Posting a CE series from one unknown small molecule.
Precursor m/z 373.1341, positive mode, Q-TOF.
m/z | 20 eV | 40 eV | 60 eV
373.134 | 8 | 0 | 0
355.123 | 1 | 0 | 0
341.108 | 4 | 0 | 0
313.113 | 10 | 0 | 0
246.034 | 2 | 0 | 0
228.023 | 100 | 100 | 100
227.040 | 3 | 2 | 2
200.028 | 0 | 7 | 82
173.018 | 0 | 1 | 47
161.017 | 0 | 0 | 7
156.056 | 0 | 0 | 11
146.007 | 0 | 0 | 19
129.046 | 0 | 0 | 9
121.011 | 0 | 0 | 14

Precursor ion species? [M+H]+. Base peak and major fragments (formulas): 313.113 C16H17N4OS+, 228.023 C11H6N3OS+, 200.028 C10H6N3S+. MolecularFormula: C18H20N4O3S. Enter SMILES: CCC(CC)(NC(=O)c1cnn2c(-c3cccs3)ccnc12)C(=O)OC.
